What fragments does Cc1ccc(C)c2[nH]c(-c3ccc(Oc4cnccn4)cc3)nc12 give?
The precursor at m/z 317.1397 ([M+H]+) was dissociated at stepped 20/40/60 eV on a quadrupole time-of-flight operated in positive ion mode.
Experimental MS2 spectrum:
{120.082, 9}; {221.108, 7} C15H13N2+; {222.116, 6} C15H14N2+; {262.135, 6}; {273.115, 10} C17H13N4+; {274.122, 11}; {289.146, 49} C18H17N4+; {317.142, 100} C19H17N4O+
